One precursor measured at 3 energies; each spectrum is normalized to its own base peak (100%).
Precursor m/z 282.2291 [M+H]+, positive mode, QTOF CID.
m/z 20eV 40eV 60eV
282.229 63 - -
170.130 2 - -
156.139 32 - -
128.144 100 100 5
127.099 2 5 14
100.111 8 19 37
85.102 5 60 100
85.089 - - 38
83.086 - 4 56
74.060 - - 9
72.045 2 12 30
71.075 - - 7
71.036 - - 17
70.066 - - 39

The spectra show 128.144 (C8H18N+) as the strongest signal at low energy, with 85.102 (C6H13+) taking its place at high energy.
fragments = 156.139 C9H18NO+, 128.144 C8H18N+, 127.099 C5H11N4+, 100.111 C6H14N+, 85.102 C6H13+, 85.089 C5H11N+, 83.086 C6H11+, 72.045 C3H6NO+
formula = C14H27N5O
smiles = CC(C(=O)NC(C)C(C)(C)C)n1nnnc1C(C)(C)C
